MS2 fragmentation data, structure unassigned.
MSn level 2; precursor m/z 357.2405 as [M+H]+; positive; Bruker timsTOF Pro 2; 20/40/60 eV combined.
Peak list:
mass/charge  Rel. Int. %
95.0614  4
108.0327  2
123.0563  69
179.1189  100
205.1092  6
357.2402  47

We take [M+H]+, so the intact neutral weighs 357.2405 - 1.0073 = 356.2332 Da.
Filtering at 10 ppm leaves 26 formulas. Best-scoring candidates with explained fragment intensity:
C16H29FN6O2 -1.1 ppm, 100%
C11H30ClFN10 +1.3 ppm, 98%
C19H28N6O +2.1 ppm, 100%
Result: C19H28N6O (+2.1 ppm, RDBE 9). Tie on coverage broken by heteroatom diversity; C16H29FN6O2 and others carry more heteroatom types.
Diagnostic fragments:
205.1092 C10H13N4O+, loss of C9H16N2
179.1189 C10H15N2O+, loss of C9H14N4
123.0563 C6H7N2O+, loss of C13H22N4
95.0614 C5H7N2+, loss of C14H22N4O
The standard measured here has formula C19H28N6O and structure CCc1c(C(=O)N2CCCC(c3ccnc(N)n3)C2)cnn1CC(C)C.
